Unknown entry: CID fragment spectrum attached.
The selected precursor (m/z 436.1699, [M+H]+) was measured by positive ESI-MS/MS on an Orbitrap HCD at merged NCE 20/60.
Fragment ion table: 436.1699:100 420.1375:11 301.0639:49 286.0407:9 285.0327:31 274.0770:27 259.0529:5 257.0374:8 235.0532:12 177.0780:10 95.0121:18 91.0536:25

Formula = C24H25N3O3S
Smiles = CCN(Cc1ccccc1)C(=O)Cc1csc2nc(-c3ccc(OC)c(OC)c3)cn12
Name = N-benzyl-2-[6-(3,4-dimethoxyphenyl)imidazo[2,1-b][1,3]thiazol-3-yl]-N-ethylacetamide
